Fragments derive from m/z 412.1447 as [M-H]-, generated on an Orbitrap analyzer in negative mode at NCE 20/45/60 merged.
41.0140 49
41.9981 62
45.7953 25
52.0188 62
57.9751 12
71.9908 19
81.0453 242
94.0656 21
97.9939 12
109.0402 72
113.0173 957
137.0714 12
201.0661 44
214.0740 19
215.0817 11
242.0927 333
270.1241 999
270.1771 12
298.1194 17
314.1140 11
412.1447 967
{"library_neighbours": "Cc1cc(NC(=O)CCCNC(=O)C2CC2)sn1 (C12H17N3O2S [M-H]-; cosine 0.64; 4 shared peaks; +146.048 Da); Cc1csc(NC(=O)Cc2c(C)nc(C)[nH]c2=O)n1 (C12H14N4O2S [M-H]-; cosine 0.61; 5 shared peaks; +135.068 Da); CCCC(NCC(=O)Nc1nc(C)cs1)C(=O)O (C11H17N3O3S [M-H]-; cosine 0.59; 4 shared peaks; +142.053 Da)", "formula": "C20H23N5O3S", "fragments": "270.1241 C15H16N3O2-; 242.0927 C13H12N3O2-; 113.0173 C4H5N2S-; 109.0402 C5H5N2O-; 81.0453 C4H5N2-; 52.0188 C3H2N-; 41.9981 CNO-; 41.0140 CHN2-", "diagnostic_ions": "41.9981 = cyanate", "groups": "amide; imide; tertiary amine; urea; benzene ring; piperidine; thiazole", "smiles": "Cc1csc(NC(=O)CN2CCC3(CC2)NC(=O)N(Cc2ccccc2)C3=O)n1"}
